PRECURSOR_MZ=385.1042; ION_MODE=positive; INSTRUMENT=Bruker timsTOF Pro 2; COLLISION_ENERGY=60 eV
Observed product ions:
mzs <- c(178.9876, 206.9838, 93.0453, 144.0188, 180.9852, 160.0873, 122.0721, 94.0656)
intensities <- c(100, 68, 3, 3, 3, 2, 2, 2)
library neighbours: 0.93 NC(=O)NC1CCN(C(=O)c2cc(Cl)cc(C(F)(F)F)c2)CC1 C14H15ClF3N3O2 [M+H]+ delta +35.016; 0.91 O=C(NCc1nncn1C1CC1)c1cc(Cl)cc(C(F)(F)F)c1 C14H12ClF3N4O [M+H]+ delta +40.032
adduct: [M+H]+
neutral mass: 384.0965
candidate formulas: C17H16ClF3N4O (+1.2 ppm), C14H22ClF5O2S (+5.2 ppm), C31H12 (+7.9 ppm), C15H18F2N6S2 (-8.6 ppm); 176 CHNOPSFCl formulas within 10 ppm
formula: C17H16ClF3N4O
rdbe: 10
smiles: c1(C(F)(F)F)cc(C(=O)NCc2nnc(C3CC3)n2C2CC2)ccc1Cl
